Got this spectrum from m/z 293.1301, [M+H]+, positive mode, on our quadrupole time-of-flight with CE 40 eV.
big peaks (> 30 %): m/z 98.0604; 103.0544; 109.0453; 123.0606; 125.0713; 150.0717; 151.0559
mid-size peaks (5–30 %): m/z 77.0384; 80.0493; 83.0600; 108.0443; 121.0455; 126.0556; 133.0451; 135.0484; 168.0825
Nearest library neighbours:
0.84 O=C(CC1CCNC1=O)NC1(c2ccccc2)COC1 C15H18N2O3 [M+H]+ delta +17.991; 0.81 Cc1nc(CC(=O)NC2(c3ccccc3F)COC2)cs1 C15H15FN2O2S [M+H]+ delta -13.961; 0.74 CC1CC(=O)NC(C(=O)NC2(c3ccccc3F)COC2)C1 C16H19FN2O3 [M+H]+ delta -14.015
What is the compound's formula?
C15H17FN2O3
Loss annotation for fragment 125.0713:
C9H9FO2
Rings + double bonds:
8
Contained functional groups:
amide; lactam; benzene ring; aryl fluoride
Structure, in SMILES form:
O=C1CC(C(=O)NC2(c3ccccc3F)COC2)CCN1
